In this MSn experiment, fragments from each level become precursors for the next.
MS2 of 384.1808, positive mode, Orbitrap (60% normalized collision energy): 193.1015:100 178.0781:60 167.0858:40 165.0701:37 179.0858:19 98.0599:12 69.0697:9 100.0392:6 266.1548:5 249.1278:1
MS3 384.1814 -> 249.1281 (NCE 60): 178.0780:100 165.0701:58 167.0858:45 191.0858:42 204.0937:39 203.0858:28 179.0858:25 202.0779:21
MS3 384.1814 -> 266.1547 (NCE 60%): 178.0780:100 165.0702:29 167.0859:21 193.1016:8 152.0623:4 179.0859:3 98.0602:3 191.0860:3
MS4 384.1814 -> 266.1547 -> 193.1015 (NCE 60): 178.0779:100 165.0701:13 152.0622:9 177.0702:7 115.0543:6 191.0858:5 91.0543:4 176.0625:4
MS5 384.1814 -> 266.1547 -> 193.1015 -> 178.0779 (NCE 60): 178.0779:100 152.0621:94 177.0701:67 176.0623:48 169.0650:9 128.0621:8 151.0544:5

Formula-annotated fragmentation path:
C22H26NO5+ -(C4H9NO4)-> C18H17O+
C22H26NO5+ -(C4H6O4)-> C18H20NO+ -(C3H7NO)-> C15H13+ -(CH3)-> C14H10+
ADDUCT	[M+H]+
FORMULA	C22H25NO5
CLASS	Benzenoids > Benzene and substituted derivatives > Biphenyls and derivatives
SMILES	CC(CC(Cc1ccc(-c2ccccc2)cc1)NC(=O)CCC(=O)O)C(=O)O
NAME	Sacubitrilat
